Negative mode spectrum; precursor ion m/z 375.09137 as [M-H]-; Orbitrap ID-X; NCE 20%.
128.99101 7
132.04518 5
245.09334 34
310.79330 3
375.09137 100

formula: C19H18ClFN2O3
fragments: 245.09334 C13H13N2O3-; 132.04518 C8H6NO-; 128.99101 C6H3ClF-
